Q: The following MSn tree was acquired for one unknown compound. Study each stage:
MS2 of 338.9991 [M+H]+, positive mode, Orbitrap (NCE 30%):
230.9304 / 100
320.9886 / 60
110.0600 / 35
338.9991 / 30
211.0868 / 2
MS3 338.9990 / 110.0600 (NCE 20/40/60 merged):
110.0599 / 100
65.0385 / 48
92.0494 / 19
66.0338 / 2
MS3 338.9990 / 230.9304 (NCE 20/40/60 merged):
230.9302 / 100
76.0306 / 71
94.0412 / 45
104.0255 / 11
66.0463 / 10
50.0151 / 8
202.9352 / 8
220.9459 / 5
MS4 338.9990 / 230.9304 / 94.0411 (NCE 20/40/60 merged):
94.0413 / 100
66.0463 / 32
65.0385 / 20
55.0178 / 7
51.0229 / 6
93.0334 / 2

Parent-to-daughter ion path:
C13H12IN2O+, minus C6H8N2 gives C7H4IO+
formula: C13H11IN2O
name: 2-iodo-N-(3-methylpyridin-2-yl)benzamide
smiles: Cc1cccnc1NC(=O)c1ccccc1I
